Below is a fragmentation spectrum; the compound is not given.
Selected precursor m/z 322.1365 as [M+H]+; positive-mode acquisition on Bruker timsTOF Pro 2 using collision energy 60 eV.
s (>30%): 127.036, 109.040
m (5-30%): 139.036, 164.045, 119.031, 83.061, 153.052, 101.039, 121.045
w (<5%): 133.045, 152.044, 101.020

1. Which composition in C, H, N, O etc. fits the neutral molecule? C16H17F2N3O2
2. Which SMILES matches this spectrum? Cn1cc(C(=O)NC2(c3ccc(F)cc3F)CCOCC2)cn1
